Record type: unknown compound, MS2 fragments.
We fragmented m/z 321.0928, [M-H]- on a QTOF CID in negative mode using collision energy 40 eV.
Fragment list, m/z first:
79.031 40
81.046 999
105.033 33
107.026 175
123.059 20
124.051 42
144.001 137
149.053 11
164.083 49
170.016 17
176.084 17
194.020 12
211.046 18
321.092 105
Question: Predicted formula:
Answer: C15H16ClFN4O
Question: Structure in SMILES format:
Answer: O=C(Cc1ncc[nH]1)NC1CCN(c2ccc(F)c(Cl)c2)C1
